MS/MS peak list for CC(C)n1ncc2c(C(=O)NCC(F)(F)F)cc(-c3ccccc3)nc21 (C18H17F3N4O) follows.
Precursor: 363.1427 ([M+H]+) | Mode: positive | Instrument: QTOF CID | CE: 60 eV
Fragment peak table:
m=104.0498;h=37, m=106.0101;h=17, m=115.0546;h=19, m=128.0563;h=15, m=140.0506;h=19, m=141.0570;h=16, m=141.0702;h=37, m=152.0499;h=17, m=167.0699;h=43, m=168.0807;h=46, m=169.0816;h=24, m=181.0765;h=55, m=182.0836;h=39, m=194.0717;h=56, m=195.0794;h=100, m=321.0957;h=25.
